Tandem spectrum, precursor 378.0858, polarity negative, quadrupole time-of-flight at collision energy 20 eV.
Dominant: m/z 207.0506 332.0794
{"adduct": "[M+HCOO]-", "candidate_formulas": "C14H12FN5O4 (+0.8 ppm), C12H14F3N5OS (+1.4 ppm), C9H21ClFN5OS2 (+4.8 ppm), C15H21Cl2NO3 (-6.8 ppm), C8H21Cl2N7OS (-8.8 ppm); 71 CHNOPSFCl formulas within 10 ppm", "formula": "C12H14F3N5OS", "fragments": "332.0794 C12H13F3N5OS-; 207.0506 C6H6F3N4O-", "neutral_losses": "CH2O2 (formic acid from the adduct) to 332.0794", "rdbe": "7", "smiles": "Cc1cnc(CCNC(=O)Nc2cnn(CC(F)(F)F)c2)s1"}
